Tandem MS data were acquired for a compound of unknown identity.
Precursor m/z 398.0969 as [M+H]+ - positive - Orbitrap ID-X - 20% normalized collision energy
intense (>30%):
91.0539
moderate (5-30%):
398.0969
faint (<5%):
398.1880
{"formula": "C20H16FN3O3S", "name": "2-BENZYL-4-(3-FLUORO-4-METHYLPHENYL)-2H-PYRIDO[2,3-E][1,2,4]THIADIAZIN-3(4H)-ONE 1,1-DIOXIDE", "smiles": "Cc1ccc(N2C(=O)N(Cc3ccccc3)S(=O)(=O)c3cccnc32)cc1F"}
